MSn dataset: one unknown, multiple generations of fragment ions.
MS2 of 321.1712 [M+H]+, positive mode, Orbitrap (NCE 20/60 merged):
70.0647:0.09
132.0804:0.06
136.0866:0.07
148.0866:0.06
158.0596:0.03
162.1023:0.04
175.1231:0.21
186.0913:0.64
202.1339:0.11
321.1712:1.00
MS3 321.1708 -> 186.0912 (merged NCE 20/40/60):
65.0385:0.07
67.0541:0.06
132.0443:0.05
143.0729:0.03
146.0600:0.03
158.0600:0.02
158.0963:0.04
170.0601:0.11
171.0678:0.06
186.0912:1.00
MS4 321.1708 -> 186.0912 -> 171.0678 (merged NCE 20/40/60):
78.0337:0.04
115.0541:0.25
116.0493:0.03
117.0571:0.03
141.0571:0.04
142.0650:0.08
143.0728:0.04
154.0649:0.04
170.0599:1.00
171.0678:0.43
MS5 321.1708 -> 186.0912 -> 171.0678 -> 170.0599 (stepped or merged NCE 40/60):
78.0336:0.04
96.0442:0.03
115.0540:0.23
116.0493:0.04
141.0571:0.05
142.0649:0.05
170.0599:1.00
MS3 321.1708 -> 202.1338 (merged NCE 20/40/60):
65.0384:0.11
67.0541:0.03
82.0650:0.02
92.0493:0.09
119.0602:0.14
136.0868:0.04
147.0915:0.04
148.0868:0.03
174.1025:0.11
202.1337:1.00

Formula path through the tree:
C19H21N4O+ -(C7H9N3)-> C12H12NO+ -(CH3)-> C11H9NO+ -(H)-> C11H8NO+
C19H21N4O+ -(C7H5NO)-> C12H16N3+
Question: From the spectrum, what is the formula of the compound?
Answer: C19H20N4O
Question: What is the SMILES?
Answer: c1ccc2oc(C3CCCN(c4ncnc5c4CCC5)C3)nc2c1
